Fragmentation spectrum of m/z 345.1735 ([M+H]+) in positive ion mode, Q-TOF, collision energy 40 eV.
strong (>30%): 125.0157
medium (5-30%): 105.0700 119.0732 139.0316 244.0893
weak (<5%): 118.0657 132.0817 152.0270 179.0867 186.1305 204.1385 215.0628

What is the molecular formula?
C20H25ClN2O
Functional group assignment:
alcohol, secondary amine, tertiary amine, benzene ring, piperidine, aryl chloride
Predicted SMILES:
OC1CCN(Cc2ccc(CNCc3ccccc3Cl)cc2)CC1
